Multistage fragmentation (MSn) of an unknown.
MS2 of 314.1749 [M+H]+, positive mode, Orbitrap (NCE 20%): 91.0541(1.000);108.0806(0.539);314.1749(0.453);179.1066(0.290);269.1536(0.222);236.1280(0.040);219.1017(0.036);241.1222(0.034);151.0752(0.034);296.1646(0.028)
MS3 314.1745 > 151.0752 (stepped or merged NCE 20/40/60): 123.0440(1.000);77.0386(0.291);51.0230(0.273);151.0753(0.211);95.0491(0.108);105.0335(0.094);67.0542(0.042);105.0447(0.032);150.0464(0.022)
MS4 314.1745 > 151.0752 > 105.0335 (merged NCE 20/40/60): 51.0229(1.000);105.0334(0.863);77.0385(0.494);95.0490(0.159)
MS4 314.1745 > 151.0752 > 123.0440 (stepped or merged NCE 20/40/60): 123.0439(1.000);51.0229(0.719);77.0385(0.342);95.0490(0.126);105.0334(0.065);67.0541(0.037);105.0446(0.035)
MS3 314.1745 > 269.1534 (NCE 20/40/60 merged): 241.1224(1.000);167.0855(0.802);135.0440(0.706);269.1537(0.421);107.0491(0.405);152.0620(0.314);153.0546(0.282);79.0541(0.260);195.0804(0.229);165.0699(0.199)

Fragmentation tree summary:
C19H24NO3+ -(C10H13NO)-> C9H11O2+ -(C2H6O)-> C7H5O+
C19H24NO3+ -(C10H13NO)-> C9H11O2+ -(C2H4)-> C7H7O2+
C19H24NO3+ -(CH3NO)-> C18H21O2+
Suggest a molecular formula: C19H23NO3. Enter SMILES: CCOc1ccc(CC(=O)NCc2ccccc2)cc1OCC.
